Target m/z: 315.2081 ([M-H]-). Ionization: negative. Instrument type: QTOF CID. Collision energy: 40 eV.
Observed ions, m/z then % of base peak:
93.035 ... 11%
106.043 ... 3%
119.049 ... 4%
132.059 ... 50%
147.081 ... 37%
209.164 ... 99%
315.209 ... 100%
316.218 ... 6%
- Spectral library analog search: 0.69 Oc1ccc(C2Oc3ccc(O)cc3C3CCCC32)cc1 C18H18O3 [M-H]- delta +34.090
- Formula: C19H28N2O2
- For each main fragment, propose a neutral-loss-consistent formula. 147.081 C10H11O-; 132.059 C9H8O-; 106.043 C7H6O-; 93.035 C6H5O-
- Structural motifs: amide; phenol; tertiary amine; benzene ring; piperidine
- Exam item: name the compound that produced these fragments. 1-[(4-hydroxyphenyl)methyl]-N-[2-(3-methylpiperidin-1-yl)ethyl]cyclopropane-1-carboxamide
- Compound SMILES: CC1CCCN(CCNC(=O)C2(Cc3ccc(O)cc3)CC2)C1
